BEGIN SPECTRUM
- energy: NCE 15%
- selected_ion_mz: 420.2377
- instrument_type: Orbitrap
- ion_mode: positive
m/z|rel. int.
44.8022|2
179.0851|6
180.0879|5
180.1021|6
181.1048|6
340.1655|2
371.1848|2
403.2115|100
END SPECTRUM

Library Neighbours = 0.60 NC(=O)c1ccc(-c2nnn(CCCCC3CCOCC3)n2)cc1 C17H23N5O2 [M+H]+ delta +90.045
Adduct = [M+NH4]+
Neutral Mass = 402.2042
Candidate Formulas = C23H30O6 (-0.9 ppm), C15H33F2N4O2PS (+2.2 ppm), C18H30F4O5 (+2.3 ppm); 45 CHNOPSFCl formulas within 5 ppm
Formula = C23H30O6
Fragments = 403.2115 C23H31O6+
Rdbe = 9
Np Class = Shikimates and Phenylpropanoids; Lignans
Smiles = COc1cc2c(c(O)c1OC)-c1c(cc(OC)c(OC)c1OC)CC(C)C(C)C2
Name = Schisanhenol
Main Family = Schisandraceae
